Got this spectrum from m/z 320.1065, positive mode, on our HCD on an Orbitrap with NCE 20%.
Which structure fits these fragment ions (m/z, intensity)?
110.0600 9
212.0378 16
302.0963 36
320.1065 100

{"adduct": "[M+H]+", "neutral_mass": "319.0991", "precursor_ion": "C15H18N3O3S+", "fragments": "302.0963 C15H16N3O2S+, 212.0378 C9H10NO3S+", "neutral_losses": "H2O (water) to 302.0963", "formula": "C15H17N3O3S", "rdbe": "9", "groups": "amide, sulfonamide, benzene ring, pyridine", "smiles": "CN(C)S(=O)(=O)c1ccc(C(=O)NCc2ccccn2)cc1"}
